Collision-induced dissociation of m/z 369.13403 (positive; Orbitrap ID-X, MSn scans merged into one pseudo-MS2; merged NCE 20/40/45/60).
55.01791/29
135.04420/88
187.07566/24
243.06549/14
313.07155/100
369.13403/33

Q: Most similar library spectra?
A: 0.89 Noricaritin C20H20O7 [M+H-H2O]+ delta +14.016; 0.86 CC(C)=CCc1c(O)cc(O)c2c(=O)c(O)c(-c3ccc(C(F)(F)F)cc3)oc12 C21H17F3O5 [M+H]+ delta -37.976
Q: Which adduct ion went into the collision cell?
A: [M+H-H2O]+
Q: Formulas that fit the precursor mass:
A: C19H22ClF3N2O (+0.1 ppm), C21H22O7 (+2.0 ppm), C9H22F4N6O4S (+3.6 ppm); 63 CHNOPSFCl formulas within 5 ppm
Q: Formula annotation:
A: C21H22O7
Q: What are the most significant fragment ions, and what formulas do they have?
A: 313.07155 C17H13O6+, 243.06549 C14H11O4+, 55.01791 C3H3O+
Q: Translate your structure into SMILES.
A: COc1ccc(-c2oc3c(CCC(C)(C)O)c(O)cc(O)c3c(=O)c2O)cc1
Q: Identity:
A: Wushanicaritin
